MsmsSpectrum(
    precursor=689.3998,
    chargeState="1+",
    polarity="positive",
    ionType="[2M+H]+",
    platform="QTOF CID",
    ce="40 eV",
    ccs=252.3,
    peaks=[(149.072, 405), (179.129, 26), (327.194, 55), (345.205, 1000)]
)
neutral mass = 344.1961
precursor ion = C34H49N12O4+
fragments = 345.205 C17H25N6O2+; 327.194 C17H23N6O+; 149.072 C8H9N2O+
formula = C17H24N6O2
rdbe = 9
groups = amide; alcohol; aniline nitrogen; pyridine
smiles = CN(C)c1ccc(C(=O)NCC2CC(c3nncn3C)CC2O)cn1
